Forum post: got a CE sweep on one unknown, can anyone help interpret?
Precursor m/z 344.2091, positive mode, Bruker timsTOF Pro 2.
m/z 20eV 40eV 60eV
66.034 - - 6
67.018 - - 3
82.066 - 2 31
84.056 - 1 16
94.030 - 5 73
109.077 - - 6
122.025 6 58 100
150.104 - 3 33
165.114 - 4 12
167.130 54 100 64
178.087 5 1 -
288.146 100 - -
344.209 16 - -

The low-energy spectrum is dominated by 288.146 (C14H18N5O2+), the high-energy spectrum by 122.025 (C6H4NO2+).
So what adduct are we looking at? [M+H]+. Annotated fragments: 288.146 C14H18N5O2+; 167.130 C8H15N4+; 165.114 C8H13N4+; 150.104 C8H12N3+; 122.025 C6H4NO2+; 94.030 C5H4NO+; 84.056 C3H6N3+; 82.066 C5H8N+. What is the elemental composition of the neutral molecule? C18H25N5O2. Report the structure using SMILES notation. CC(C)COc1ncccc1C(=O)N1CCC(c2nncn2C)CC1.
